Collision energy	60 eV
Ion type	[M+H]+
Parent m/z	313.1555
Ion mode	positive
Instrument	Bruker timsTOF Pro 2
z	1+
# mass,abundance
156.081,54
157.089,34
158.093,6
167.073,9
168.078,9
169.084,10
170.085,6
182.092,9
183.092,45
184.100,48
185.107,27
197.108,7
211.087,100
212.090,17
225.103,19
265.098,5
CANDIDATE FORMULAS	C18H20N2O3 (+2.7 ppm), C11H17FN8O2 (+7.6 ppm), C12H25ClN2O5 (+9.7 ppm); 36 CHNOPSFCl formulas within 10 ppm
FORMULA	C18H20N2O3
PRECURSOR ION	C18H21N2O3+
SMILES	Cc1ccc(-c2ccncc2)cc1NC(=O)CC(C)(C)C(=O)O
NAME	2,2-dimethyl-3-{[2-methyl-5-(pyridin-4-yl)phenyl]carbamoyl}propanoic acid
